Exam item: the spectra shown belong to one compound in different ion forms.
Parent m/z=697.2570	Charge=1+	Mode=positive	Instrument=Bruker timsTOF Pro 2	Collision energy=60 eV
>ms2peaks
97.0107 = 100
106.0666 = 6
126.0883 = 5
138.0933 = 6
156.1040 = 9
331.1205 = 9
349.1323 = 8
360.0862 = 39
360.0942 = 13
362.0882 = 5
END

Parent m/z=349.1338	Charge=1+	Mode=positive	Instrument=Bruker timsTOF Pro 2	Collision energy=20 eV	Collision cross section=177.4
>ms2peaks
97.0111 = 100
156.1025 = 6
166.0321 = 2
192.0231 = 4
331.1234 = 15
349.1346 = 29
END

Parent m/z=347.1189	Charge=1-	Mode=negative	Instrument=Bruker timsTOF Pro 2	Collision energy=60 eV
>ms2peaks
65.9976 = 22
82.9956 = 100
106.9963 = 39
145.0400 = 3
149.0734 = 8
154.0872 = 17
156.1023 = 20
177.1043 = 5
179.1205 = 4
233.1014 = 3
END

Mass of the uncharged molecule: 348.1249 from 697.2570 as [2M+H]+; 348.1265 from 349.1338 as [M+H]+; 348.1262 from 347.1189 as [M-H]-.
FORMULA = C16H20N4O3S
FRAGMENTS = from the [M-H]- precursor, 156.1023 C8H14NO2-, 154.0872 C8H12NO2-, 82.9956 C4H3S-
SMILES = O=C(O)CCC1CCCN(C(=O)c2cn(Cc3cccs3)nn2)C1
